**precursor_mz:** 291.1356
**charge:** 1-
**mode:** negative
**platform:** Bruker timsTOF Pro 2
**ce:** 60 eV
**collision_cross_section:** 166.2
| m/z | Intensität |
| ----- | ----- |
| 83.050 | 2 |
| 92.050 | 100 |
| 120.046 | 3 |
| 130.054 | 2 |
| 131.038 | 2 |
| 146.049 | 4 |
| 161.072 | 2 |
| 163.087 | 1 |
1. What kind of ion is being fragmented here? [M-H]-
2. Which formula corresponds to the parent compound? C15H20N2O4
3. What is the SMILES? CN(C)C(=O)c1ccccc1NC(=O)CC(C)(C)C(=O)O
